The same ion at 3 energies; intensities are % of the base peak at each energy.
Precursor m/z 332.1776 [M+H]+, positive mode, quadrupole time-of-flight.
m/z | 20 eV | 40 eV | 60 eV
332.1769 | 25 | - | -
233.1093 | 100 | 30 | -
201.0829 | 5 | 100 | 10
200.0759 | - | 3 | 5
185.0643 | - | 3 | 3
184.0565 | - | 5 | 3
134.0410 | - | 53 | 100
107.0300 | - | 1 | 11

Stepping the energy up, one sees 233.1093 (C13H14FN2O+) lose its lead to 134.0410 (C8H5FN+).
Q: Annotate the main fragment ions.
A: 233.1093 C13H14FN2O+; 201.0829 C12H10FN2+; 134.0410 C8H5FN+; 107.0300 C7H4F+
Q: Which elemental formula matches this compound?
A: C18H22FN3O2
Q: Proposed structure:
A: COC1CC(C(=O)N2CCCC2)N(Cc2ccc(F)cc2C#N)C1
